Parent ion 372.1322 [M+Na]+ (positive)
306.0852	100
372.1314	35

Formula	C20H19N3O3
Precursor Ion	C20H19N3NaO3+
Fragments	306.0852 C15H13N3NaO3+
Smiles	C(=O)(CN1C(=O)C2C3C=CC(C3)C2C1=O)Nc1ccc2[nH]c(C)cc2c1
Name	2-{3,5-dioxo-4-azatricyclo[5.2.1.0,2,6]dec-8-en-4-yl}-N-(2-methyl-1H-indol-5-yl)acetamide
Instrument	Bruker timsTOF Pro 2
Collision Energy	20 eV
Ccs	195.8
